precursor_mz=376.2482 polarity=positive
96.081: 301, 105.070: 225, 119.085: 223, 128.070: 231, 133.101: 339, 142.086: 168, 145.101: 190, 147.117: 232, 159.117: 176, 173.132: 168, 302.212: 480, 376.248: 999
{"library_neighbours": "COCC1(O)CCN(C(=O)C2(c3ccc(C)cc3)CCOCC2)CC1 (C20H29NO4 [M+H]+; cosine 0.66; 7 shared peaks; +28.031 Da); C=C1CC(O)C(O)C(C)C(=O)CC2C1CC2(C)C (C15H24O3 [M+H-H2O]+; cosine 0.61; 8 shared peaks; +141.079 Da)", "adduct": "[M+H]+", "formula": "C22H33NO4", "fragments": "302.212 C19H28NO2+; 147.117 C11H15+; 133.101 C10H13+; 128.070 C6H10NO2+; 96.081 C6H10N+", "np_class": "Alkaloids / Ornithine alkaloids", "groups": "lactone; tertiary amine; pyrrolidine", "smiles": "C1C(C)C(=O)OC1C1CC2C3C(C)C(=O)OC3C(CC)C3CCCCN1C32", "main_family": "Stemonaceae", "instrument": "Orbitrap ID-X", "collision_energy": "NCE 60"}
